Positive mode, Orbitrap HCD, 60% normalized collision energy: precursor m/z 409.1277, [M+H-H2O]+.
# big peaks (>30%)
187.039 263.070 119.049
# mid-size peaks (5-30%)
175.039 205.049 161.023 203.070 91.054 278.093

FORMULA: C23H22O8
CLASS: Rotenoids
GROUPS: ketone, alcohol, methoxy, benzene ring
SMILES: C=C(C)C1Cc2c(ccc3c2OC2C(O)Oc4cc(OC)c(OC)cc4C2(O)C3=O)O1
